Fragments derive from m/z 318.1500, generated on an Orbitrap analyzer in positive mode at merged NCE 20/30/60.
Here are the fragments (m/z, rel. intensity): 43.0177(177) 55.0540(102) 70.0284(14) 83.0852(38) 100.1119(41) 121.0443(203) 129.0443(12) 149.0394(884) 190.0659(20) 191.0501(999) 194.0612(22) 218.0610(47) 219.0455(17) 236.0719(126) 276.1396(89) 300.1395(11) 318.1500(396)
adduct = [M+H]+
formula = C18H20FNO3
smiles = c1cc(F)ccc1C1C(C(C)=O)=C(O)C(=O)N1C1CCCCC1
